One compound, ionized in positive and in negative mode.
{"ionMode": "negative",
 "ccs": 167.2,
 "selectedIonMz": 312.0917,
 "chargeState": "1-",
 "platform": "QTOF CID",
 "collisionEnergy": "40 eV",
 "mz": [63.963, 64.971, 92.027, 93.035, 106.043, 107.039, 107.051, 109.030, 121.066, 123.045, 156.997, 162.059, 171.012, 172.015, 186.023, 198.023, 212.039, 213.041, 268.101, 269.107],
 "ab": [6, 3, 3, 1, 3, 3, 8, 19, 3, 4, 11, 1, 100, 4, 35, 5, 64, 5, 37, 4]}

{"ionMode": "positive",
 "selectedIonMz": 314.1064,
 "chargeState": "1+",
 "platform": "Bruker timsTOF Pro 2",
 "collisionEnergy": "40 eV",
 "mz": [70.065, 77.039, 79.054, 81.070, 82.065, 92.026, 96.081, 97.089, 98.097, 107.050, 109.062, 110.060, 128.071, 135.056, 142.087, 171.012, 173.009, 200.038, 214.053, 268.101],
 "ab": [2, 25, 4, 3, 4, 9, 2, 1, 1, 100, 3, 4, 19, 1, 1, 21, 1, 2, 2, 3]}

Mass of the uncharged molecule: 313.0990 from 312.0917 as [M-H]-, 313.0991 from 314.1064 as [M+H]+.
Question: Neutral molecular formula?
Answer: C14H19NO5S
Question: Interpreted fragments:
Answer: from the [M+H]+ precursor, 171.012 C7H7O3S+, 128.071 C6H10NO2+, 107.050 C7H7O+, 92.026 C6H4O+, 77.039 C6H5+
Question: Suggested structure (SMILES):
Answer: c1cc(OC)cc(S(=O)(=O)N2CC(C(=O)O)CCC2C)c1
